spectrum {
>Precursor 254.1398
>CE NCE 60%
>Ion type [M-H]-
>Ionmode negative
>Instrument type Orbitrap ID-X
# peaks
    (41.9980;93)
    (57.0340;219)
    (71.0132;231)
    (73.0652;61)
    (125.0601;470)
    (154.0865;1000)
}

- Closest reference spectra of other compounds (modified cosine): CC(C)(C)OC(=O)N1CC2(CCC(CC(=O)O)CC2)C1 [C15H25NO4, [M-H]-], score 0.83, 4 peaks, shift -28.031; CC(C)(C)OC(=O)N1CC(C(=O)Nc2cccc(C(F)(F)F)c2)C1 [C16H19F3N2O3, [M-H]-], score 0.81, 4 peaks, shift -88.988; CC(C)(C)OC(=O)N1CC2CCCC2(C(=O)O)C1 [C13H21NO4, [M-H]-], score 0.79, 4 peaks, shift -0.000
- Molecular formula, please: C13H21NO4
- Can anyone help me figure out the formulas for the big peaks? 73.0652 C4H9O-, 71.0132 C3H3O2-, 57.0340 C3H5O-, 41.9980 CNO-
- Anyone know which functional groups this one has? carboxylic acid, carbamate
- Structure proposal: CC(C)(C)OC(=O)N1CC(C2CC(C(=O)O)C2)C1
